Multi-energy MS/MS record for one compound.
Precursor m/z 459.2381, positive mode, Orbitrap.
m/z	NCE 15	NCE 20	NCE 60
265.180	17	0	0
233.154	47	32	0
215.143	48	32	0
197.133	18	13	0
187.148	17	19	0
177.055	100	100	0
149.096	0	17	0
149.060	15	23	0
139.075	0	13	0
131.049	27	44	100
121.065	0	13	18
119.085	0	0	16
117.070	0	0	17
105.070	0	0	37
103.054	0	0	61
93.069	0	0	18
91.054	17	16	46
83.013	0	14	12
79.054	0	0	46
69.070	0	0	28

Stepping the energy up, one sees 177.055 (C10H9O3+) lose its lead to 131.049 (C9H7O+).
Q: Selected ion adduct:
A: [M+H]+
Q: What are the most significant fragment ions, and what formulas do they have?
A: 265.180 C16H25O3+; 233.154 C15H21O2+; 215.143 C15H19O+; 187.148 C14H19+; 177.055 C10H9O3+; 149.096 C10H13O+; 149.060 C9H9O2+; 139.075 C8H11O2+
Q: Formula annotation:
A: C26H34O7
Q: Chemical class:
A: Fatty acids and conjugates
Q: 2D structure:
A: COC1C(OC(=O)C=CC=CC=CC=CC(=O)O)CCC2(CO2)C1C1(C)OC1CC=C(C)C
Q: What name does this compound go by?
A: fumagillin
